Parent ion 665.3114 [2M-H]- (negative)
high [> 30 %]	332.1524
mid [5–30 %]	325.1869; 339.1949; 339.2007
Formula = C19H19N5O
Instrument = Bruker timsTOF Pro 2
Collision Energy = 20/40/60 eV combined
Ccs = 265.4
